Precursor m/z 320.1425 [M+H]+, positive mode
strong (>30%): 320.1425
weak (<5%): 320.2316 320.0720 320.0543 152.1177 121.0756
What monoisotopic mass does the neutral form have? 319.1354. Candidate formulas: C16H21N3O2S (-0.7 ppm), C14H15F2N7 (-1.5 ppm), C9H24ClFN5O2P (+3.8 ppm), C13H22FN3O3S (-4.3 ppm), C17H22NO3P (+4.7 ppm); 22 CHNOPSFCl formulas within 5 ppm. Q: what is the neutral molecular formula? C16H21N3O2S. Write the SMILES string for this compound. Cc1cnn(CC2CN(S(=O)(=O)CCc3ccccc3)C2)c1. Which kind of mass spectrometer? Orbitrap ID-X. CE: NCE 20%.
